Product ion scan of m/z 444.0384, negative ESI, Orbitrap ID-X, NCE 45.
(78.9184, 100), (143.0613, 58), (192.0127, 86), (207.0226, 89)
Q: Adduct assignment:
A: [M-H]-
Q: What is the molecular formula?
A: C20H20BrN3O2S
Q: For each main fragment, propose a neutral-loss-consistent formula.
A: 207.0226 C9H7N2O2S-; 192.0127 C9H6NO2S-; 78.9184 Br-
Q: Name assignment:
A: h-89
Q: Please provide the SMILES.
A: O=S(=O)(NCCNCC=Cc1ccc(Br)cc1)c1cccc2cnccc12
